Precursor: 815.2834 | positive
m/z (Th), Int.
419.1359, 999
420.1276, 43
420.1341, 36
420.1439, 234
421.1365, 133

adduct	[2M+Na]+
formula	C17H24N4O5S
rdbe	8
instrument	Bruker timsTOF Pro 2
collision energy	20 eV
ccs	276.5
